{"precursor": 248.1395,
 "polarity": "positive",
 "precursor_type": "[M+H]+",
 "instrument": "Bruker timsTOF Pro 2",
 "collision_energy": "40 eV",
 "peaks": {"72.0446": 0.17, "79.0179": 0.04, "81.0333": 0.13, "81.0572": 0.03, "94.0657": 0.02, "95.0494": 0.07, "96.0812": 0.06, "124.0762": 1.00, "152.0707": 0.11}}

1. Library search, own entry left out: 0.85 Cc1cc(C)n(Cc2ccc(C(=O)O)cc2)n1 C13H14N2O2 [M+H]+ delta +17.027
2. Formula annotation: C13H17N3O2
3. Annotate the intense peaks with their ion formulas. 152.0707 C8H10NO2+, 124.0762 C7H10NO+, 96.0812 C6H10N+, 81.0333 C5H5O+, 79.0179 C5H3O+, 72.0446 C3H6NO+
4. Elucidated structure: Cc1cc(C)n(Cc2ccc(C(=O)N(C)C)o2)n1
